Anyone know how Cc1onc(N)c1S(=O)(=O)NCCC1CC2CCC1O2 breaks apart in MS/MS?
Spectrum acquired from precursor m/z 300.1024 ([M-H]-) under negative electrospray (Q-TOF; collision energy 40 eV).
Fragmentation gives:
+++, 30-100%: 63.963 [O2S-] 64.971 [HO2S-] 165.103 186.060 [C8H12NO2S-] 204.070 [C8H14NO3S-]. ++, 5-30%: 81.022 [C4H3NO-] 111.019 121.078 163.089 300.103 [C12H18N3O4S-]. +, 0-5%: 107.049 [C7H7O-] 135.022 [C3H7N2O2S-] 138.090 138.095.
Ion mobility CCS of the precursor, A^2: 169.2
